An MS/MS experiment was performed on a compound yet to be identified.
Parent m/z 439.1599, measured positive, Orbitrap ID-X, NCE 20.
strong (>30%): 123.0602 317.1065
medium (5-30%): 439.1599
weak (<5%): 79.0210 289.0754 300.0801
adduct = [M+H]+
formula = C23H23FN4O2S
smiles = CC(NC(=O)c1ccc(Oc2nccnc2N2CCSCC2)cc1)c1ccc(F)cc1
